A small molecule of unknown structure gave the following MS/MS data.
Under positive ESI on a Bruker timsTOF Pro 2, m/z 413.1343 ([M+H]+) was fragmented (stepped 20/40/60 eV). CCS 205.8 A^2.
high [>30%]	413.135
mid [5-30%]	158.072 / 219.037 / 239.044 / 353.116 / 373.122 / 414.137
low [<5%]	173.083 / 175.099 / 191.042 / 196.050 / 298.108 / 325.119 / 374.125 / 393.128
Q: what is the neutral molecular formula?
C20H15F3N6O
Resolved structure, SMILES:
Cn1cnc(-c2ccc(NC(=O)c3cnn(-c4ccccc4)c3C(F)(F)F)cc2)n1
